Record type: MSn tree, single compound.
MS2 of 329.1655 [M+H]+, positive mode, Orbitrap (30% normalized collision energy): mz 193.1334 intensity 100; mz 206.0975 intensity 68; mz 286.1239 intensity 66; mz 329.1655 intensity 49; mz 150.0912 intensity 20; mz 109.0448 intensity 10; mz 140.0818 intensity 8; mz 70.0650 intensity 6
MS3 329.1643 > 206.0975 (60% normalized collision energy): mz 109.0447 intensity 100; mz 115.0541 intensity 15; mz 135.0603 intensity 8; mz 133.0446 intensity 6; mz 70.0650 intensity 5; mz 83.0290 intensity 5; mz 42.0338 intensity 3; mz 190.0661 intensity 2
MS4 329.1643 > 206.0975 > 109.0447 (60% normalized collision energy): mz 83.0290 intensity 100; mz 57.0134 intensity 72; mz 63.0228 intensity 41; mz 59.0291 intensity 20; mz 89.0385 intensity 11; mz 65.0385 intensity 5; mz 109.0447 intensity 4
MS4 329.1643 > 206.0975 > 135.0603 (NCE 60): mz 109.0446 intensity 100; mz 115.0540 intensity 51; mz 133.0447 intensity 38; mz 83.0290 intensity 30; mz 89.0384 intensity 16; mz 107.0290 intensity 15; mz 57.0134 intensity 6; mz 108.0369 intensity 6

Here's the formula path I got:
C19H22FN2O2+ -(C7H9NO)-> C12H13FNO+ -(C5H7NO)-> C7H6F+
{"formula": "C19H21FN2O2", "smiles": "C1CN(c2ccccc2OC)CCN1C(=O)Cc1cccc(F)c1"}
